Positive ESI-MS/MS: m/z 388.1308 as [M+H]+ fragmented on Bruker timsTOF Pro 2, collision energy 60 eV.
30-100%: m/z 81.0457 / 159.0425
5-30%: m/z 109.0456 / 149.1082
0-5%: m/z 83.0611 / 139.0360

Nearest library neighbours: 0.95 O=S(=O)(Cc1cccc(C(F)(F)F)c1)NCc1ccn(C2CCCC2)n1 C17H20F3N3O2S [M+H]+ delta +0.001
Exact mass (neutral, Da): 387.1228
Deduce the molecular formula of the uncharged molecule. C17H20F3N3O2S
Rings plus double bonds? 8
Substance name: N-[(1-cyclopentyl-1H-pyrazol-3-yl)methyl]-1-[2-(trifluoromethyl)phenyl]methanesulfonamide
Proposed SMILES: O=S(=O)(Cc1ccccc1C(F)(F)F)NCc1ccn(C2CCCC2)n1
